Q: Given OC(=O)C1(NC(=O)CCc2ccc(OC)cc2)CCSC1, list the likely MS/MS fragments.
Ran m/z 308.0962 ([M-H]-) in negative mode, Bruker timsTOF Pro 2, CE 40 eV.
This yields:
119.051, 61 C8H7O-; 133.066, 5 C9H9O-; 146.037, 28 C9H6O2-; 161.061, 34 C10H9O2-; 162.069, 15 C10H10O2-; 177.092, 43; 178.088, 6 C10H12NO2-; 218.119, 100 C13H16NO2-
Collision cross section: 176.5
